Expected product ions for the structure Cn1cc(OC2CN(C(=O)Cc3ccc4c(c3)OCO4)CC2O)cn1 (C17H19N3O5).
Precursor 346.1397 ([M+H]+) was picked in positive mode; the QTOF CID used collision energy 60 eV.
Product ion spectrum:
mz,intensity,formula
68.051,44,C4H6N+
70.066,75,C4H8N+
77.039,127,C6H5+
79.055,65,C6H7+
99.057,42,C4H7N2O+
105.034,68,C7H5O+
135.045,999,C8H7O2+
232.097,26,C13H14NO3+
